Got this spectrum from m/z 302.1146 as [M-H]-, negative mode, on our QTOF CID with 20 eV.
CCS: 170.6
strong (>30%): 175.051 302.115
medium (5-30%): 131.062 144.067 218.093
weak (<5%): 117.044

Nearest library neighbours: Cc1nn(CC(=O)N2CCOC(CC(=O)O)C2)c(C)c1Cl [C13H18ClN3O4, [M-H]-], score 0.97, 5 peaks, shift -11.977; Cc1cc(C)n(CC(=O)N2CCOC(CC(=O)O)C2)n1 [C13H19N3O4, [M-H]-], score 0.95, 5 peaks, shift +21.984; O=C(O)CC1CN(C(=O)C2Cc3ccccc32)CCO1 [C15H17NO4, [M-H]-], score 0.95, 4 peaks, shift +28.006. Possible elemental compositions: C15H17N3O4 (-0.1 ppm), C7H19ClFN7O3 (-1.0 ppm), C13H14FN7O (-8.3 ppm), C11H13N9O2 (+8.8 ppm); 36 CHNOPSFCl formulas within 10 ppm. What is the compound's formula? C15H17N3O4. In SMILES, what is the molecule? O=C(O)CC1CN(C(=O)Cn2ncc3ccccc32)CCO1.
